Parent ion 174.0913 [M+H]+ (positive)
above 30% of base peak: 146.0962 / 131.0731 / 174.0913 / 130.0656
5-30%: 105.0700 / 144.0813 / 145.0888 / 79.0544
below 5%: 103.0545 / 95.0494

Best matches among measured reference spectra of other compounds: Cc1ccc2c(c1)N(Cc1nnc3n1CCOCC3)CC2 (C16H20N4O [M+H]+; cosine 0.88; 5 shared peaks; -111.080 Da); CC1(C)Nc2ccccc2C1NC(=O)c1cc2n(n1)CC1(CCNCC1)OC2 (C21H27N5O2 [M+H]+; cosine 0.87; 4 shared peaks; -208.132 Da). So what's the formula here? C11H11NO. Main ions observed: 146.0962 C10H12N+; 145.0888 C10H11N+; 144.0813 C10H10N+; 131.0731 C9H9N+; 130.0656 C9H8N+. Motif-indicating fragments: 130.0656 = indolylmethyl (quinolinium). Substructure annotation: aldehyde; benzene ring; indole. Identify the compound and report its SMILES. Cc1cccc2c(C=O)cn(C)c12. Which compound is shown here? 1,7-dimethyl-1H-indole-3-carbaldehyde. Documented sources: Lyngbya majuscula. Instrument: Orbitrap ID-X. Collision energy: NCE 20/30/60 merged.
